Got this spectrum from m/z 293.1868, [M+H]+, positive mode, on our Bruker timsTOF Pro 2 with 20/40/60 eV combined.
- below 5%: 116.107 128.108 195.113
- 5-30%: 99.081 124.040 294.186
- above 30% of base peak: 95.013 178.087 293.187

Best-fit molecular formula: C16H24N2O3
Write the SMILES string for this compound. CC(NC1CCN(C(=O)c2ccco2)CC1)C1CCCO1
